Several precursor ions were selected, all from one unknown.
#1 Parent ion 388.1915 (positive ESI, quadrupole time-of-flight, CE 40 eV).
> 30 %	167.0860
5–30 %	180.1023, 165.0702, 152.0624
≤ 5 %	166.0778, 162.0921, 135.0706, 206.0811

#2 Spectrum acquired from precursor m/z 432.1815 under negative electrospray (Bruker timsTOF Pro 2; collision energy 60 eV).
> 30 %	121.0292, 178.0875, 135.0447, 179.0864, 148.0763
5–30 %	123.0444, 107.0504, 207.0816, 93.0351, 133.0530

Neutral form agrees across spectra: 387.1842 from 388.1915 as [M+H]+; 387.1833 from 432.1815 as [M+HCOO]-.
Formula	C25H25NO3
Fragments	from the [M+HCOO]- precursor, 179.0864 C14H11-; 178.0875 C10H12NO2-; 148.0763 C9H10NO-; 135.0447 C8H7O2-; 121.0292 C7H5O2-
Smiles	O=C(CC(c1ccccc1)c1ccccc1)N1CCOC(c2cccc(O)c2)C1
